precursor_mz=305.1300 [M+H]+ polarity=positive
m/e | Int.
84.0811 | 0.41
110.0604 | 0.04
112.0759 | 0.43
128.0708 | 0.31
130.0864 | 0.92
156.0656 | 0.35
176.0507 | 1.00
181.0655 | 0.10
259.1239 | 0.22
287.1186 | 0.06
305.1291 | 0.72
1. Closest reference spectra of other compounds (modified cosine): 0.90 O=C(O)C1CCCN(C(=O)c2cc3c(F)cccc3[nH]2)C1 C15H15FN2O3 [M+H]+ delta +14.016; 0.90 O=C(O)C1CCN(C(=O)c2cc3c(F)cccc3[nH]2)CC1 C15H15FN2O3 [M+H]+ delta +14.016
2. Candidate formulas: C16H17FN2O3 (+1.3 ppm), C10H19F3N2O5 (-6.2 ppm), C11H20N4O4S (+7.2 ppm); 44 CHNOPSFCl formulas within 10 ppm
3. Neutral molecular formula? C16H17FN2O3
4. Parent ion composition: C16H18FN2O3+
5. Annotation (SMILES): Cc1ccc(F)c2[nH]c(C(=O)N3CCC(C)(C(=O)O)C3)cc12
6. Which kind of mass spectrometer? Bruker timsTOF Pro 2
7. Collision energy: 20 eV
8. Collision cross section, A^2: 170.1
